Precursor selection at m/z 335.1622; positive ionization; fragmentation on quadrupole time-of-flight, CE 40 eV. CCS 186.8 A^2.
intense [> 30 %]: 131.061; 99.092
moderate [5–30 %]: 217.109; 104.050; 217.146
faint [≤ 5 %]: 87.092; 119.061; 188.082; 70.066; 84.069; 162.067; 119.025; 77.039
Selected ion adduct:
[M+H]+
Formula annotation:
C18H18N6O
Detected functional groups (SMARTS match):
amide; tertiary amine; nitrile; benzene ring; piperazine; imidazole
Which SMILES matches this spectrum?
N#Cc1c[nH]c(C(=O)N2CCN(Cc3nc4ccccc4[nH]3)CC2)c1
